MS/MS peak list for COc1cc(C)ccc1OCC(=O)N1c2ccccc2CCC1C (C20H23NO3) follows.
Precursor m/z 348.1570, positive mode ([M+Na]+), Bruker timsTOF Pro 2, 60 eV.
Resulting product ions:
116.046 11
118.065 7
131.072 9
132.082 100
133.031 7
133.102 7
137.060 12
146.098 46
170.055 15
170.059 22
CCS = 190.1
